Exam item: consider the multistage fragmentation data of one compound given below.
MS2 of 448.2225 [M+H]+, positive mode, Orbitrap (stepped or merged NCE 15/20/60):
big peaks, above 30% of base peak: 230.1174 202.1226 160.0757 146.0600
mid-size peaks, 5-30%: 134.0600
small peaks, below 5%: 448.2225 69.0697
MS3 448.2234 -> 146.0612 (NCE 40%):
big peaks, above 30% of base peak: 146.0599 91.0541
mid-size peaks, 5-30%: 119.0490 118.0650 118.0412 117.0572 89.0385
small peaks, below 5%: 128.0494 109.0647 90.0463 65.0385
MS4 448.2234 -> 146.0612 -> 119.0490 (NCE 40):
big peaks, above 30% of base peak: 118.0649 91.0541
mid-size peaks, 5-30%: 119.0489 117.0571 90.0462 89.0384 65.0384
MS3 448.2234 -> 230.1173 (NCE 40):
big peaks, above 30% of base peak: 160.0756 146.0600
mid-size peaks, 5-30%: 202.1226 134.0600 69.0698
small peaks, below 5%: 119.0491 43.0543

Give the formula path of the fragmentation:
C26H30N3O4+ -(C12H14N2O2)-> C14H16NO2+
- What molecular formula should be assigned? C26H29N3O4
- Any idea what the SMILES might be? COC(=O)C(Cc1c[nH]c2ccccc12)NC(=O)C(CC(C)C)N1Cc2ccccc2C1=O
- Name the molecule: EiM08-03966
